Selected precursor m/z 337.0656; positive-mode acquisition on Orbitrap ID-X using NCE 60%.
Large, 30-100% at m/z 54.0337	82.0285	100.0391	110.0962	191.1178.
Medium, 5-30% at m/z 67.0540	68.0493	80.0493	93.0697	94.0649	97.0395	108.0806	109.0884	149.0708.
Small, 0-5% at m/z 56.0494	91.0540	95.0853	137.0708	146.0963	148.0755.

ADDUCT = [M+H]+
FORMULA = C14H17BrN4O
FRAGMENTS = 191.1178 C11H15N2O+, 149.0708 C8H9N2O+, 110.0962 C7H12N+, 108.0806 C7H10N+, 82.0285 C4H4NO+, 68.0493 C4H6N+, 67.0540 C5H7+, 54.0337 C3H4N+
SMILES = n1(C2CC3CCC(C2)N3Cc2cocn2)cc(Br)cn1
